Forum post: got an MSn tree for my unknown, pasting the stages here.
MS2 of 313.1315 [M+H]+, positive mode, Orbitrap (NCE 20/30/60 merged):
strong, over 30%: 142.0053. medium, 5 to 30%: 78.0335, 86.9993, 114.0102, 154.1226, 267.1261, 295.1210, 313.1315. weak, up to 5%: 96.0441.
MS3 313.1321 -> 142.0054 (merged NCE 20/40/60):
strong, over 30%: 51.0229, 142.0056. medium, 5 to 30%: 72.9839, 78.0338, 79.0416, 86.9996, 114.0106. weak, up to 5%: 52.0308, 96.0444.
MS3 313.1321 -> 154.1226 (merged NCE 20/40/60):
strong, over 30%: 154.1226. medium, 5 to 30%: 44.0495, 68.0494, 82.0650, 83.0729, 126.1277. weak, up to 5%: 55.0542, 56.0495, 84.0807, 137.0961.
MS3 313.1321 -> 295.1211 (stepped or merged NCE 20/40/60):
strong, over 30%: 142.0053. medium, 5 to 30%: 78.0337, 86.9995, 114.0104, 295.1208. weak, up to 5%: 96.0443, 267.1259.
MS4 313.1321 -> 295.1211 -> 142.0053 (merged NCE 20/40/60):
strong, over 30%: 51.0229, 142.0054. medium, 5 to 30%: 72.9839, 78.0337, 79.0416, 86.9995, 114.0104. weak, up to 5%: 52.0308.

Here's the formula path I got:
C15H22ClN2O3+ -(C9H17NO2)-> C6H5ClNO+
C15H22ClN2O3+ -(C6H6ClNO2)-> C9H16NO+
C15H22ClN2O3+ -(H2O)-> C15H20ClN2O2+ -(C9H15NO)-> C6H5ClNO+
Formula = C15H21ClN2O3
Smiles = Cn1cc(Cl)cc1C(=O)N1CCCC(C(C)(C)C(=O)O)C1
